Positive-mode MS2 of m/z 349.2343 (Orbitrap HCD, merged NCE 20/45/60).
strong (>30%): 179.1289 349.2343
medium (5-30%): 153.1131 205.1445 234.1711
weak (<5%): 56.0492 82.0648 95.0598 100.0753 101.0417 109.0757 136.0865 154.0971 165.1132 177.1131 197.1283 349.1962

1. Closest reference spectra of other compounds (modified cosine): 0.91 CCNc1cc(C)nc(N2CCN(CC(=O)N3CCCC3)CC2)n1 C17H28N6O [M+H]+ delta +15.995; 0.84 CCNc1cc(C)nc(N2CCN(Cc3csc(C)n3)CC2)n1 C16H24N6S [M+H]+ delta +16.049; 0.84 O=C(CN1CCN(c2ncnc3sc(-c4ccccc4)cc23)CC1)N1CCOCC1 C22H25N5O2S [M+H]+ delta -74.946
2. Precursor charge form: [M+H]+
3. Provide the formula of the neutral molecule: C17H28N6O2
4. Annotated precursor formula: C17H29N6O2+
5. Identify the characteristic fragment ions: 100.0753 = methylene-morpholinium
6. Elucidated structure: Cc1cc(N(C)C)nc(N2CCN(CC(=O)N3CCOCC3)CC2)n1
